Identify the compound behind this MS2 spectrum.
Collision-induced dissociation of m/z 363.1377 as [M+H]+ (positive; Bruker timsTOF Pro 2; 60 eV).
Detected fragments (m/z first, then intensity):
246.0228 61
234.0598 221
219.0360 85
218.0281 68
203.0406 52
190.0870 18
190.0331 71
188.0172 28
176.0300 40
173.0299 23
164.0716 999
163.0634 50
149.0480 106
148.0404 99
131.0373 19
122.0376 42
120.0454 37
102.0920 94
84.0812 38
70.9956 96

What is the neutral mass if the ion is [M+H]+? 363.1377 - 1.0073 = 362.1304 Da.
Note: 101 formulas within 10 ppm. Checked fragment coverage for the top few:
C16H16F2N6O2 +0.4 ppm, 100%
C9H24FN6O4PS +0.8 ppm, 93%
C11H22N8O2S2 -0.8 ppm, 95%
C18H22N2O4S +1.1 ppm, 100%
C15H23FN2O5S -2.1 ppm, 95%
Fragment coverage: C18H22N2O4S equals C16H16F2N6O2. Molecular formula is C18H22N2O4S (+1.1 ppm, RDBE 9).
Candidate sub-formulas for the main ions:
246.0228 C12H8NO3S+, loss of C6H15NO
234.0598 C12H12NO2S+, loss of C6H11NO2
219.0360 C11H9NO2S+, loss of C7H14NO2
218.0281 C11H8NO2S+, loss of C7H15NO2
203.0406 C11H9NOS+, loss of C7H14NO3
190.0331 C10H8NOS+, loss of C8H15NO3
122.0376 C7H6O2+, loss of C11H17N2O2S
102.0920 C5H12NO+, loss of C13H11NO3S
84.0812 C5H10N+, loss of C13H13NO4S
Candidate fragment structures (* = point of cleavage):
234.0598 *Cc1csc(-c2ccc(OC)c(OC)c2)n1
219.0360 *c1csc(-c2ccc(OC)c(OC)c2)n1
218.0281 *c1csc(-c2ccc(OC)c(OC)c2)n1
102.0920 *N1CCOC(C)C1
This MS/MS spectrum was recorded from COc1ccc(-c2nc(CC(=O)N3CCOC(C)C3)cs2)cc1OC, which has the formula C18H22N2O4S.
